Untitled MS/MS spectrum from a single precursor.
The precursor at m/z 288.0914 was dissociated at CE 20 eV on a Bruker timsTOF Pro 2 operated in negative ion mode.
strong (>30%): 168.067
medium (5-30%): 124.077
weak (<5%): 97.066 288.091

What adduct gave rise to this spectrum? [M-H]-
Determine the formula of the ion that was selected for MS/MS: C12H18NO5S-
The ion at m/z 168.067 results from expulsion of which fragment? C4H8O2S
Molecular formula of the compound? C12H19NO5S
Rings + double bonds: 4
Q: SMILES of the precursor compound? CC(CS(C)(=O)=O)N(C(=O)C1CC1C(=O)O)C1CC1
